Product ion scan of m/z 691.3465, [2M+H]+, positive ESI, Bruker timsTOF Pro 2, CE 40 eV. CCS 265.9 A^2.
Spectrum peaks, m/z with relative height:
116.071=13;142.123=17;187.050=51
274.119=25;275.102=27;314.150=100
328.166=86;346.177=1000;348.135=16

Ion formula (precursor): C36H47N6O8+. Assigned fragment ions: 346.177 C18H24N3O4+; 328.166 C18H22N3O3+; 314.150 C17H20N3O3+; 187.050 C10H7N2O2+. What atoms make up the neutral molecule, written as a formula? C18H23N3O4. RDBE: 9. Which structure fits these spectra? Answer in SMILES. COCC1CN(C(=O)c2cccc(-c3nnc(C)o3)c2)CC(C)(C)O1.
